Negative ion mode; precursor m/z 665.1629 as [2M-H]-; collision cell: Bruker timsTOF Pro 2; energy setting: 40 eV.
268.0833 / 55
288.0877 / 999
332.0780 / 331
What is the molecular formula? C14H17F2NO4S. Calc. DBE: 6.
